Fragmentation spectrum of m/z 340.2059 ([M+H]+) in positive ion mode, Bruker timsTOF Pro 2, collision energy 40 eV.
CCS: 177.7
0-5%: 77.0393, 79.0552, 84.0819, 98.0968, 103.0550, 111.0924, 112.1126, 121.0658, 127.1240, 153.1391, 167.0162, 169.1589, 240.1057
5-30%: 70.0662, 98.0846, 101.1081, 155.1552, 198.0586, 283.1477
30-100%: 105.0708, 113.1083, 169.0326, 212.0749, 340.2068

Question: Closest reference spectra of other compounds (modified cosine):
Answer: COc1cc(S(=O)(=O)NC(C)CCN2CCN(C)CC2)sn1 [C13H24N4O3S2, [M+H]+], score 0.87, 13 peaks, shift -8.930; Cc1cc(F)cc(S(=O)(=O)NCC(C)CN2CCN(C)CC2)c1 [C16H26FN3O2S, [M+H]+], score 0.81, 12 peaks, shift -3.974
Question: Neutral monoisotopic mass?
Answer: 339.1980
Question: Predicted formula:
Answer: C17H29N3O2S
Question: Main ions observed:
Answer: 212.0749 C10H14NO2S+, 169.0326 C8H9O2S+, 113.1083 C6H13N2+, 105.0708 C8H9+, 70.0662 C4H8N+
Question: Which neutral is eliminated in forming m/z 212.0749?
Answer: C7H16N2
Question: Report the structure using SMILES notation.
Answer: CCc1ccccc1S(=O)(=O)NC(C)CCN1CCN(C)CC1
